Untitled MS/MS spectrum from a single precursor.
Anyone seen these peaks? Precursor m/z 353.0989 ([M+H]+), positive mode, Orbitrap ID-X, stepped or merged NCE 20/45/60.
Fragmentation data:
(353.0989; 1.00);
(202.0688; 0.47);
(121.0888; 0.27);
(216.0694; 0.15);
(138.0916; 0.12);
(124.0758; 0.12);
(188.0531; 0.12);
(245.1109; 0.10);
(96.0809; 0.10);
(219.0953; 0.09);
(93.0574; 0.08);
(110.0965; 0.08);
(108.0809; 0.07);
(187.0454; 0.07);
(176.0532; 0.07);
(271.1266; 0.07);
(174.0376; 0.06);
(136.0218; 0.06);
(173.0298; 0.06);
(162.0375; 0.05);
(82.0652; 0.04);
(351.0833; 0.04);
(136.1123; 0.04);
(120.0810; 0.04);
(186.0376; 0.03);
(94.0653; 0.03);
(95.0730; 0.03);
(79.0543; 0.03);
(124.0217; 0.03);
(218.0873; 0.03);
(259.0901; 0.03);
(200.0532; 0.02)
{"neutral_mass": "352.0915", "precursor_ion": "C16H21N2O3S2+", "fragments": "216.0694 C9H14NO3S+; 202.0688 C12H12NS+; 138.0916 C8H12NO+; 124.0758 C7H10NO+; 121.0888 C8H11N+", "formula": "C16H20N2O3S2", "groups": "alcohol, tertiary amine, benzene ring, piperidine, thiazole", "smiles": "O=S1(=O)CC(O)C(N2CCC(c3nc4ccccc4s3)CC2)C1"}
